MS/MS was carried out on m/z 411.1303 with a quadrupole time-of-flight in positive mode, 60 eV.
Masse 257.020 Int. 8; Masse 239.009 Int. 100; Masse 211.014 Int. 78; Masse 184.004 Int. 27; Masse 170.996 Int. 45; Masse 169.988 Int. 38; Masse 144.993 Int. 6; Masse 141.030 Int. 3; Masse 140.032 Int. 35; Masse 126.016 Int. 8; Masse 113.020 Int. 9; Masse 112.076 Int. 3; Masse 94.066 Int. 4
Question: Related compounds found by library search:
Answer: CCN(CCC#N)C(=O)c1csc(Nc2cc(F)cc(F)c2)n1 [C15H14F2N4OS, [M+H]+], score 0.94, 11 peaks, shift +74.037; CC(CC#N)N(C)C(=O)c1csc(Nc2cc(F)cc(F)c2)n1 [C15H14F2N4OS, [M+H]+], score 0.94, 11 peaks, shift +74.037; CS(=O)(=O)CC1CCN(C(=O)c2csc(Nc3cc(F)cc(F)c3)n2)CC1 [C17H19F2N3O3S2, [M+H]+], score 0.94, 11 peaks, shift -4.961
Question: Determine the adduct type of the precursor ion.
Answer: [M+H]+
Question: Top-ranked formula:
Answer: C18H20F2N4O3S
Question: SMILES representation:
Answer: O=C(NCCO)C1CCN(C(=O)c2csc(Nc3cc(F)cc(F)c3)n2)CC1
Question: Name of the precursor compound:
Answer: 1-{2-[(3,5-difluorophenyl)amino]-1,3-thiazole-4-carbonyl}-N-(2-hydroxyethyl)piperidine-4-carboxamide
